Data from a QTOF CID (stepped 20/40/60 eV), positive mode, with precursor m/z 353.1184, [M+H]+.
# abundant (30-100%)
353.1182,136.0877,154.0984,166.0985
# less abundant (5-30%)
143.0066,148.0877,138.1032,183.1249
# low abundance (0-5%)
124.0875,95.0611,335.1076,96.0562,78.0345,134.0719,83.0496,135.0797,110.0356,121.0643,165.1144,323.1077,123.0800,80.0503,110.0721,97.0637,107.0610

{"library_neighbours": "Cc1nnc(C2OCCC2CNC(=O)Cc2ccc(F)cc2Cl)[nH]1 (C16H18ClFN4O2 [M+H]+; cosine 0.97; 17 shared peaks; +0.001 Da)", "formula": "C16H18ClFN4O2", "precursor_ion": "C16H19ClFN4O2+", "fragments": "335.1076 C16H17ClFN4O+, 143.0066 C7H5ClF+, 124.0875 C6H10N3+", "rdbe": "9", "smiles": "Cc1nnc(C2OCCC2CNC(=O)Cc2cccc(Cl)c2F)[nH]1"}
